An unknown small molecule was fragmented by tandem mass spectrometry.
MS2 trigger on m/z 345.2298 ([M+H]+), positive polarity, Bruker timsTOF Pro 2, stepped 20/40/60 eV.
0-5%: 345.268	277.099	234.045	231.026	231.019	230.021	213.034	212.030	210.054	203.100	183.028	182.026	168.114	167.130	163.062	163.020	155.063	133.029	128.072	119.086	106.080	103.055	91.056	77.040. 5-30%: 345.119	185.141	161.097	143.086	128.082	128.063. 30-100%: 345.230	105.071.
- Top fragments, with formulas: 185.141 C8H17N4O+, 161.097 C11H13O+, 105.071 C8H9+
- Fragment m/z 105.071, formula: C8H9+
- From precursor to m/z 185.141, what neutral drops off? C11H12O
- Motif-indicating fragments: 77.040 = phenyl
- Elemental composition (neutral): C19H28N4O2
- Functional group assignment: amide, tertiary amine, benzene ring
- What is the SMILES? Cc1ccc(CCCC(=O)NC(C)(C)c2noc(CN(C)C)n2)cc1
